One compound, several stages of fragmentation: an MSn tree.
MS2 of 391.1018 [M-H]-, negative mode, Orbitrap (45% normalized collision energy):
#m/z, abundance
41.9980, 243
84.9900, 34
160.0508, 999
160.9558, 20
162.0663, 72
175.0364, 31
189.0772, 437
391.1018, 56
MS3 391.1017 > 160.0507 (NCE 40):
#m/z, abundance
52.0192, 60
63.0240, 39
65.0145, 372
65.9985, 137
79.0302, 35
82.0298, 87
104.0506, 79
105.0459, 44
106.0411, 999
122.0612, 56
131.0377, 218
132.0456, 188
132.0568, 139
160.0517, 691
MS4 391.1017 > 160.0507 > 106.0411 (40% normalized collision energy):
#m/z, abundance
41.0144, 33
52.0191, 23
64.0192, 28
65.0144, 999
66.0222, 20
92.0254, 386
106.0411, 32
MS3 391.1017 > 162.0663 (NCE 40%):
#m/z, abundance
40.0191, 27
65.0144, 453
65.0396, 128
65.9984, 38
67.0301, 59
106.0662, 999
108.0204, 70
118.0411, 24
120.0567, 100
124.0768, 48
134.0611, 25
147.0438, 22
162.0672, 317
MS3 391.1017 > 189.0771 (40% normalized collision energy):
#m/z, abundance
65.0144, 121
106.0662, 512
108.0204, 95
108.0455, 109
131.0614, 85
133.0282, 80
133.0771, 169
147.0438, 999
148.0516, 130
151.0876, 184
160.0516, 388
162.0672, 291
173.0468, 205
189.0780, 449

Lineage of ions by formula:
C18H14F3N4O3- -(C10H8F3NO2)-> C8H6N3O- -(C3H2O)-> C5H4N3-
C18H14F3N4O3- -(C9H4N3O3)-> C9H10F3N-
Q: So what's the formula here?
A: C18H15F3N4O3
Q: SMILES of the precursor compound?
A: O=C(Cc1ccc(OC(F)(F)F)cc1)N1CCc2nc3cc[nH]n3c(=O)c2C1
